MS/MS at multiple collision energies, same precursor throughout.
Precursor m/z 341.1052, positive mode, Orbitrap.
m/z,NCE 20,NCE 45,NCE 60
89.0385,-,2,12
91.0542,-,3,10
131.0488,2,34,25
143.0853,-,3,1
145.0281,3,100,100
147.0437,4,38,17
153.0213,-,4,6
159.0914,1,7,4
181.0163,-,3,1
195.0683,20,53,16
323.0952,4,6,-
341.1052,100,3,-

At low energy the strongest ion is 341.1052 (C19H18ClN2O2+), but at high energy 145.0281 (C9H5O2+) outgrows it.
Precursor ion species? [M+H]+
Neutral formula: C19H17ClN2O2
Putative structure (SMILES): O=C(Nc1cccc(Cl)c1N1CCCC1)c1cc2ccccc2o1
